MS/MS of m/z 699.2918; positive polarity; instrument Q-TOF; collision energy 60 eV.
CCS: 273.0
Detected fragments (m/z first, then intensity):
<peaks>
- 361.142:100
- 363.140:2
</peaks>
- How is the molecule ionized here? [2M+Na]+
- Proposed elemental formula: C16H23ClN4O2
